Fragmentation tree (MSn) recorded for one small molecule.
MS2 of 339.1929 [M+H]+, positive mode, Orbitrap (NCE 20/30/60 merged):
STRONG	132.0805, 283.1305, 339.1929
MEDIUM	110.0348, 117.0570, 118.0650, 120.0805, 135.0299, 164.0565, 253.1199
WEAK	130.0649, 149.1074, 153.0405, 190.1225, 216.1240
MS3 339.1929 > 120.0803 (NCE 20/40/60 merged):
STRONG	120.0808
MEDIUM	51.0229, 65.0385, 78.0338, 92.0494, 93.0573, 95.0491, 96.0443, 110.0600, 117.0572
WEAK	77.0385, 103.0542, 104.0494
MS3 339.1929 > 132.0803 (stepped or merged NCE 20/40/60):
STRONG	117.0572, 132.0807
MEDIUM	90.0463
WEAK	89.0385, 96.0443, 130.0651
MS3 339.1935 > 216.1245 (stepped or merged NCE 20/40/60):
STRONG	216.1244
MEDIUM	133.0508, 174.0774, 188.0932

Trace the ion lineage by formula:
C18H23N6O+ -(C10H13N5O)-> C8H10N+
C18H23N6O+ -(C9H13N5O)-> C9H10N+
C18H23N6O+ -(C7H9NO)-> C11H14N5+
formula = C18H22N6O
smiles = CC(C)(C)n1ncc2c(=O)[nH]c(N3CCC(c4ccccn4)C3)nc21
